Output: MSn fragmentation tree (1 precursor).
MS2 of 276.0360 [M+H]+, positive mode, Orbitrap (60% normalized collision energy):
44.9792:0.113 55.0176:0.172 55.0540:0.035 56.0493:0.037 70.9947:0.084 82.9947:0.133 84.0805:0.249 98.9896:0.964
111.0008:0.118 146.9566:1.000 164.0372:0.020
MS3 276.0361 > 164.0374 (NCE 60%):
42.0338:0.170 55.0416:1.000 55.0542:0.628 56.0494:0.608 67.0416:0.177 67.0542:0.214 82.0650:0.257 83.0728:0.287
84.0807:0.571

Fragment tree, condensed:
C10H14NO4S2+ -(C5H4OS)-> C5H10NO3S+
{"formula": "C10H13NO4S2", "smiles": "O=C(O)C1CCCCN1S(=O)(=O)c1cccs1", "name": "1-(thiophene-2-sulfonyl)piperidine-2-carboxylic acid"}
